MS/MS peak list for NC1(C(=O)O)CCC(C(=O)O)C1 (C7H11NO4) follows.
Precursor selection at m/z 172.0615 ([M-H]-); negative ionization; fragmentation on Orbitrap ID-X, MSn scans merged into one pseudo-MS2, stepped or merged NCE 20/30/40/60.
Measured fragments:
strong (>30%): 111.0449 [C6H7O2-] 128.0714 [C6H10NO2-] 172.0614 [C7H10NO4-]
